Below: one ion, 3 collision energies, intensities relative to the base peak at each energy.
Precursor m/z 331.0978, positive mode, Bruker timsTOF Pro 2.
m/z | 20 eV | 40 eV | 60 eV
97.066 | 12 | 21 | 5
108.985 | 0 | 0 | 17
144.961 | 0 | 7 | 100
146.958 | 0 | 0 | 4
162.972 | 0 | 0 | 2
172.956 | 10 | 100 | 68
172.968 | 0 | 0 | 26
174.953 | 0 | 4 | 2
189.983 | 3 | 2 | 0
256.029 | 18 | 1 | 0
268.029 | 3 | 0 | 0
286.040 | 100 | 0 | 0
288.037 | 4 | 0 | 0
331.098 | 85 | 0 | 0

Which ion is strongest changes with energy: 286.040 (C13H14Cl2NO2+) at the low end, 144.961 (C6H3Cl2+) at the high end.
Ion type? [M+H]+
Propose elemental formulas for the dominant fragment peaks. 286.040 C13H14Cl2NO2+, 256.029 C12H12Cl2NO+, 172.956 C7H3Cl2O+, 144.961 C6H3Cl2+, 108.985 C6H2Cl+, 97.066 C6H9O+
Elemental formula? C15H20Cl2N2O2
Suggested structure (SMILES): CN(C)C1(CNC(=O)c2ccc(Cl)c(Cl)c2)CCOCC1
